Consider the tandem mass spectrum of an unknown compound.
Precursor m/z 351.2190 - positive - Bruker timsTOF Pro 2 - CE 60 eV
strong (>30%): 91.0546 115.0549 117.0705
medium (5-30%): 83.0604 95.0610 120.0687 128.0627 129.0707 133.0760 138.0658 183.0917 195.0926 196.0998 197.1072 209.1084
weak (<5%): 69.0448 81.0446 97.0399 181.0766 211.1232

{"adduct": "[M+H]+", "formula": "C21H26N4O", "smiles": "Cn1ccnc1C1C(NCC=Cc2ccccc2)CCC(=O)N1C1CC1", "name": "(5R,6R)-1-cyclopropyl-6-(1-methyl-1H-imidazol-2-yl)-5-[(3-phenylprop-2-en-1-yl)amino]piperidin-2-one"}
